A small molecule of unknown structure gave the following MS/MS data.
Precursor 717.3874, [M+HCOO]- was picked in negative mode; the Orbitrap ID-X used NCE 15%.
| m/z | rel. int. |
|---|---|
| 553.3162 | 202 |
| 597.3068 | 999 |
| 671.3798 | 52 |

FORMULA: C39H52N4O6
SMILES: CC(C)CC(NC(=O)C(Cc1ccccc1)CC(O)C(Cc1ccccc1)NC(=O)OC(C)(C)C)C(=O)NC(Cc1ccccc1)C(N)=O
